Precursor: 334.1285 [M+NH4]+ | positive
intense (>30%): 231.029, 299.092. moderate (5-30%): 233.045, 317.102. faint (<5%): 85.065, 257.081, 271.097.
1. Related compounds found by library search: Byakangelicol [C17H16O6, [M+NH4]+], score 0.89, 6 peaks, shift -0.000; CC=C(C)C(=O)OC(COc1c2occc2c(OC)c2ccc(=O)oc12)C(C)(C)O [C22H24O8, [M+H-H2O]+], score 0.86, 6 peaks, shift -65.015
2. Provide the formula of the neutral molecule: C17H16O6
3. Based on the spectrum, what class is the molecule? Phenylpropanoids and polyketides > Coumarins and derivatives > Furanocoumarins
4. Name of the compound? Apaensin
5. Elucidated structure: C=C(C)C(O)COc1c2ccoc2c(OC)c2oc(=O)ccc12
6. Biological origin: Angelica dahurica
7. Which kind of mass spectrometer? Orbitrap ID-X
8. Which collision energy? NCE 15
